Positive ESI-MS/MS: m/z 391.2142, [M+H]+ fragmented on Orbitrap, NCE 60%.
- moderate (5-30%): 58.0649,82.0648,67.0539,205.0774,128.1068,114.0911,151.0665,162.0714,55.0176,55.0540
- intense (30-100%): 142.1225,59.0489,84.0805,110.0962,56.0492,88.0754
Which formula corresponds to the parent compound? C20H27FN4O3. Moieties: amide, methoxy, tertiary amine, benzene ring, pyrrolidine, aryl fluoride. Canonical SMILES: COCCN1CCCC1CNC(=O)CCc1nc(-c2ccc(C)c(F)c2)no1.
